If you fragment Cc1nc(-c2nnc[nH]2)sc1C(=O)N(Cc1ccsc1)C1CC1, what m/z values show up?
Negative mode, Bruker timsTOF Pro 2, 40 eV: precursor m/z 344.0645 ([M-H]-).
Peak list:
344.064:21[C15H14N5OS2-] 232.030:6[C9H6N5OS-] 218.014:11[C8H4N5OS-] 205.055:14 192.047:24 192.011:21[C7H4N4OS-] 191.039:15 178.031:28 177.024:10[C7H5N4S-] 165.023:10[C6H5N4S-] 164.016:12[C8H6NOS-] 93.020:100
Ion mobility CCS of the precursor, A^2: 254.9
